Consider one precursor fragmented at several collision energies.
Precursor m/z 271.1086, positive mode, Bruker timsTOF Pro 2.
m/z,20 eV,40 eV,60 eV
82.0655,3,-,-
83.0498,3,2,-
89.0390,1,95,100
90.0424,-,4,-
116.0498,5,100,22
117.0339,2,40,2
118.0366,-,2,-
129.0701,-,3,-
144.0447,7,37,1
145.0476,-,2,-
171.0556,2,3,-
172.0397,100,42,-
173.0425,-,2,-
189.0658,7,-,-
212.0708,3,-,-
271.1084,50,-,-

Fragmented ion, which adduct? [M+H]+. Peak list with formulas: 172.0397 C10H6NO2+, 144.0447 C9H6NO+, 116.0498 C8H6N+. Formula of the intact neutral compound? C15H14N2O3. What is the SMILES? O=C(c1ocnc1-c1ccccc1)N1C2COCC1C2.
